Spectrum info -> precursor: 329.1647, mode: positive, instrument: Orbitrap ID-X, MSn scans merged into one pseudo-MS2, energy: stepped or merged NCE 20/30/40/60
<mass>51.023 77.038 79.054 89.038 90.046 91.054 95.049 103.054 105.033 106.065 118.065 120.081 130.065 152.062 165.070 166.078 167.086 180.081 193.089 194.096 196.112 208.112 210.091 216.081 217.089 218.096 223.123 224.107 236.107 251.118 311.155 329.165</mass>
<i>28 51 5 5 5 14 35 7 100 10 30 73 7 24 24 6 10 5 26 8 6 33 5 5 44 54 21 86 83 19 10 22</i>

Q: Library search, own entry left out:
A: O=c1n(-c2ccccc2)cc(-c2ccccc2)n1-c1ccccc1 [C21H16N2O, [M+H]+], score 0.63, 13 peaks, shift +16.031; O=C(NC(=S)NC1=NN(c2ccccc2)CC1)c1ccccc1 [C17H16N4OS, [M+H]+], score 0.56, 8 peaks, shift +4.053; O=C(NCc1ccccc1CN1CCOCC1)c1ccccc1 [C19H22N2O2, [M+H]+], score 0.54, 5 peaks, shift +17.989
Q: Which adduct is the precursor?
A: [M+H]+
Q: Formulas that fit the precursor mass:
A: C14H21F5N2O (+0.1 ppm), C22H20N2O (-0.4 ppm), C11H25FN4O4S (-1.9 ppm), C13H26ClFN2O4 (+2.8 ppm); 22 CHNOPSFCl formulas within 5 ppm
Q: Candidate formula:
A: C22H20N2O
Q: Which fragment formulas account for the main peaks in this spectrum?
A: 236.107 C16H14NO+; 224.107 C15H14NO+; 218.096 C16H12N+; 217.089 C16H11N+; 208.112 C15H14N+; 120.081 C8H10N+; 105.033 C7H5O+; 77.038 C6H5+
Q: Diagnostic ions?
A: 105.033 = benzoyl, 77.038 = phenyl
Q: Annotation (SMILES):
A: O=C(c1ccccc1)C1N(c2ccccc2)CCN1c1ccccc1
